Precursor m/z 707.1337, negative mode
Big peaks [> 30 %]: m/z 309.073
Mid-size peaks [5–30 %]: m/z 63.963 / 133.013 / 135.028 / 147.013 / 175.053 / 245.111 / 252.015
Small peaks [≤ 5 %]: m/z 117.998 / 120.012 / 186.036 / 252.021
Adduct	[2M-H]-
Formula	C15H18N2O4S2
Smiles	O=C(O)CN1CCCN(S(=O)(=O)c2csc3ccccc23)CC1
Instrument	Bruker timsTOF Pro 2
Collision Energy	60 eV
Ccs	241.8
